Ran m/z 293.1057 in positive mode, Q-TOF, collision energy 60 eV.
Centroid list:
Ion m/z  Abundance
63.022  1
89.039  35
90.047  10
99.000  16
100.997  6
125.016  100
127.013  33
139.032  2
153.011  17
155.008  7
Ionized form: [M+H-CH3OH]+
Empirical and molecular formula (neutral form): C16H21ClN2O3
Precursor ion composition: C15H18ClN2O2+
Assign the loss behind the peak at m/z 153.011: C7H12N2O
Functional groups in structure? amide, methoxy, benzene ring, pyrrolidine, aryl chloride
SMILES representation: CNC(=O)C1(COC)CCCN1C(=O)c1cc(C)cc(Cl)c1
